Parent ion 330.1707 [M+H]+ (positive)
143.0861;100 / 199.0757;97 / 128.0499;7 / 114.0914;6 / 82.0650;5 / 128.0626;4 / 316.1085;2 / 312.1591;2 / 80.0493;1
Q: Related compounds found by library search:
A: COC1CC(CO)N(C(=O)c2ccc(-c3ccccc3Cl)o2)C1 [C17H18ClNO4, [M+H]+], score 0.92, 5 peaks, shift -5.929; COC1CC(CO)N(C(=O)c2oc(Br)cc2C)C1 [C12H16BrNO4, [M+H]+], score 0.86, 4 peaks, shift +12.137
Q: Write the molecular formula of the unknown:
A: C19H23NO4
Q: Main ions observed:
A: 199.0757 C13H11O2+; 143.0861 C11H11+; 114.0914 C6H12NO+
Q: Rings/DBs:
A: 9
Q: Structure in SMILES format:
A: CCc1ccc(-c2ccc(C(=O)N3CC(OC)CC3CO)o2)cc1
Q: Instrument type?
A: Bruker timsTOF Pro 2
Q: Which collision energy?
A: 40 eV
Q: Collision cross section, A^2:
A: 183.0
